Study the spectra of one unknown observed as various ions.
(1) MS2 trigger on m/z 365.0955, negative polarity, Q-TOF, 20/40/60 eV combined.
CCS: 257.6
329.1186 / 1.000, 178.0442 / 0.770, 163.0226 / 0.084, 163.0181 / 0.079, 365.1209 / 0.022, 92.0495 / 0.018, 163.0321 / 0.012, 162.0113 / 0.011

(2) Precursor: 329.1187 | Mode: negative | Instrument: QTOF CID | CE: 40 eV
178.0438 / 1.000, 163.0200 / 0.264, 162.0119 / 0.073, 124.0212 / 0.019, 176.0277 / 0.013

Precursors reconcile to 330.1261 from 365.0955 as [M+Cl]-; 330.1260 from 329.1187 as [M-H]-.
Question: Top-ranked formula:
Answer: C15H18N6OS
Question: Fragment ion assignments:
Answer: from the [M+Cl]- precursor, 329.1186 C15H17N6OS-, 178.0442 C8H8N3S-
Question: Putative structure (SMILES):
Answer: c12cc(CC)sc1ncnc2NCc1cnc(COC)nc1N
